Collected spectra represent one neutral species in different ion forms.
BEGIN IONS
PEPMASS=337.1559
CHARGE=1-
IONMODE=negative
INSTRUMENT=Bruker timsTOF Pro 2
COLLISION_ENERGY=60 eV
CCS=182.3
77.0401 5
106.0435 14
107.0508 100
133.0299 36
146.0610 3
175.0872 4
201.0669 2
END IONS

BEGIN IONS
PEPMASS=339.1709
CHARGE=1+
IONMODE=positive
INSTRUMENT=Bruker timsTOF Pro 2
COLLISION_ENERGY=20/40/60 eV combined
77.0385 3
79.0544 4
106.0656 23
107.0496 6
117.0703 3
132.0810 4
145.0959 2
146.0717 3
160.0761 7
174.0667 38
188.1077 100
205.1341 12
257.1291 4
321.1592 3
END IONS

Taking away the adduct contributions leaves 338.1632 from 337.1559 as [M-H]-; 338.1636 from 339.1709 as [M+H]+.
Q: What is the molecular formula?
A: C20H22N2O3
Q: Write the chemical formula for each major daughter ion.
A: from the [M-H]- precursor, 175.0872 C10H11N2O-, 133.0299 C8H5O2-, 107.0508 C7H7O-, 106.0435 C7H6O-, 77.0401 C6H5-
Q: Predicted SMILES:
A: O=C(Cc1ccccc1O)NCc1cccc(NC(=O)C2CCC2)c1
